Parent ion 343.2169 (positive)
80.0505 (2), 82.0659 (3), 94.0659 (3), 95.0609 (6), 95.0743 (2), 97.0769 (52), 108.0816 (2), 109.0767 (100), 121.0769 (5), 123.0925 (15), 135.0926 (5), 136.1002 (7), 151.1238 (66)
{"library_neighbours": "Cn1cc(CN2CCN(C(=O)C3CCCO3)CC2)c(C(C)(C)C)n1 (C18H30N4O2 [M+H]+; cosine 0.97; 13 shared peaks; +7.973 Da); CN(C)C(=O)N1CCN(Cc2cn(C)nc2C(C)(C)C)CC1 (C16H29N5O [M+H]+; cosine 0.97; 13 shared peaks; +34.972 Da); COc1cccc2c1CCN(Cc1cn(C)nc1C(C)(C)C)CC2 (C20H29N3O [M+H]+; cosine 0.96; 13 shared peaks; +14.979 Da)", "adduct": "[M+H]+", "formula": "C16H30N4O2S", "fragments": "151.1238 C9H15N2+, 109.0767 C6H9N2+, 97.0769 C5H9N2+", "rdbe": "4", "smiles": "CN(C1CCN(Cc2cn(C)nc2C(C)(C)C)CC1)S(C)(=O)=O", "instrument": "Bruker timsTOF Pro 2", "collision_energy": "60 eV", "ccs": "183.8"}
